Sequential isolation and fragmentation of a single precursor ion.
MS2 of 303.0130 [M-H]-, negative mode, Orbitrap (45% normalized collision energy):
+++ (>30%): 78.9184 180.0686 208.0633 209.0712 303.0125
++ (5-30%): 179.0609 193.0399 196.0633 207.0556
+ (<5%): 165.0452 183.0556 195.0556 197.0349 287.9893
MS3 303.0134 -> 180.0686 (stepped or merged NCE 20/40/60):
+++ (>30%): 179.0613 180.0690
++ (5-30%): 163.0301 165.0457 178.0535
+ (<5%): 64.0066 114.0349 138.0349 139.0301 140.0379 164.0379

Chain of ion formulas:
C14H12BrN2O- -(C2H4BrO)-> C12H8N2-
1. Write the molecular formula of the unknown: C14H13BrN2O
2. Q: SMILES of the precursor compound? CC(C)(C)c1cc(C=C(C#N)C#N)cc(Br)c1O
